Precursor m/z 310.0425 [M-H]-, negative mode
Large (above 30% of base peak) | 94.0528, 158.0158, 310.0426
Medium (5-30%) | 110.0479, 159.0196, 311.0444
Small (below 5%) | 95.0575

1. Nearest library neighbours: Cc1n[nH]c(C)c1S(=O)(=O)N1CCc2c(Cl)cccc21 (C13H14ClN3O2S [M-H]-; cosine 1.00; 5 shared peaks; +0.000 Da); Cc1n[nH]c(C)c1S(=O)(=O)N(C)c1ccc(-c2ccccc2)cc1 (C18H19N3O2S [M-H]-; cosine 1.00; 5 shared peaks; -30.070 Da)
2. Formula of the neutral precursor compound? C13H14ClN3O2S
3. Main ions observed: 94.0528 C5H6N2-
4. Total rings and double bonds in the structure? 8
5. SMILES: Cc1n[nH]c(C)c1S(=O)(=O)N1CCc2cc(Cl)ccc21
6. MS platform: Bruker timsTOF Pro 2
7. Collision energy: stepped 20/40/60 eV
8. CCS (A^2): 165.3
